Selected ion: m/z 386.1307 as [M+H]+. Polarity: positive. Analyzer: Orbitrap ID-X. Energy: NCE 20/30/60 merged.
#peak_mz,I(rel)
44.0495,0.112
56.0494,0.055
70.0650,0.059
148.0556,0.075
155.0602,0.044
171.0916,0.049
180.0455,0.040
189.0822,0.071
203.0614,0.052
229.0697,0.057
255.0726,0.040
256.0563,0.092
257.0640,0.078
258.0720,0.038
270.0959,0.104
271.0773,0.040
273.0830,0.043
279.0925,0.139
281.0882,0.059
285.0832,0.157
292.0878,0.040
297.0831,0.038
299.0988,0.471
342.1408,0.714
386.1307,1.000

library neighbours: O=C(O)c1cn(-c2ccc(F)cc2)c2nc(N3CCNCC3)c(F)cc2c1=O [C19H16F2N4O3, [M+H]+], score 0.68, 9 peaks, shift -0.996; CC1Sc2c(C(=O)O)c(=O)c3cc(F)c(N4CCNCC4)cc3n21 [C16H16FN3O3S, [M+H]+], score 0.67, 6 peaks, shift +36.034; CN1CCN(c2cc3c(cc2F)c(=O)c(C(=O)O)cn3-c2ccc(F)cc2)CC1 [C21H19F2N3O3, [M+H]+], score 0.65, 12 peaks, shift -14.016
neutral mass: 385.1238
formula: C20H17F2N3O3
fragments: 342.1408 C19H18F2N3O+; 299.0988 C17H13F2N2O+; 285.0832 C16H11F2N2O+; 279.0925 C17H12FN2O+; 270.0959 C16H12F2N2+; 256.0563 C15H8F2NO+; 70.0650 C4H8N+; 44.0495 C2H6N+
class: Phenylquinolines
smiles: O=C(O)c1cn(-c2ccc(F)cc2)c2cc(N3CCNCC3)c(F)cc2c1=O
name: Sarafloxacin
